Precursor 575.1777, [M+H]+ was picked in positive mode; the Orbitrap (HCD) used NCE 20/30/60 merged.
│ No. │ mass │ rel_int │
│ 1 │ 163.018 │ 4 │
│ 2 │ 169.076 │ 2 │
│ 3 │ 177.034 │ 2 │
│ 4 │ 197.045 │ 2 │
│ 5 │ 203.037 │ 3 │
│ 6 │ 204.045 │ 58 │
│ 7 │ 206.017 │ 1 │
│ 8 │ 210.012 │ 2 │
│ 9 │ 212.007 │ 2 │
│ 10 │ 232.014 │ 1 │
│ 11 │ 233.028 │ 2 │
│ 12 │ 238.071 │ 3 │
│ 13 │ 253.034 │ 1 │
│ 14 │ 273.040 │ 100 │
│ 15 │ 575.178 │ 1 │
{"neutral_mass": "574.1707", "formula": "C27H26ClF3N6O3", "fragments": "273.040 C12H9ClF3N2+", "groups": "ester, primary amine, benzene ring, pyrazole, pyrimidine, trifluoromethyl, aryl chloride", "name": "Telotristat ethyl", "smiles": "c1cc(C(Oc2cc(-c3ccc(CC(N)C(=O)OCC)cc3)nc(N)n2)C(F)(F)F)c(-n2ccc(C)n2)cc1Cl"}
